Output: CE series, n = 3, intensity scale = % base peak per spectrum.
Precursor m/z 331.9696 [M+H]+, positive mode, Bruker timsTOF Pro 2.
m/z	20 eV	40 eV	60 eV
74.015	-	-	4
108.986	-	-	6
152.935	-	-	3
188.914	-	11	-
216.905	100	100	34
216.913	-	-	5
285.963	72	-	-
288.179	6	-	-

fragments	285.963 C11H10BrClNO+; 216.905 C7H3BrClO+
formula	C12H11BrClNO3
smiles	O=C(O)C1CCCN1C(=O)c1cc(Br)ccc1Cl
